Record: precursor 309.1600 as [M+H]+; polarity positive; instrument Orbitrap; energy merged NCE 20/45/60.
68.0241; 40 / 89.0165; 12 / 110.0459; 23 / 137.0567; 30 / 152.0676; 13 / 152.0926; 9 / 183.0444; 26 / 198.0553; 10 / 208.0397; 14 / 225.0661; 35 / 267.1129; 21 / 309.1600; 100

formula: C12H20N8S
fragments: 267.1129 C9H15N8S+, 225.0661 C6H9N8S+, 208.0397 C6H6N7S+, 152.0926 C6H10N5+, 68.0241 C2H2N3+
class: Organoheterocyclic compounds > Triazines > Aminotriazines
smiles: CSc1ncn(-c2nc(NC(C)C)nc(NC(C)C)n2)n1
name: 6-[3-(METHYLSULFANYL)-1H-1,2,4-TRIAZOL-1-YL]-N2,N4-BIS(PROPAN-2-YL)-1,3,5-TRIAZINE-2,4-DIAMINE
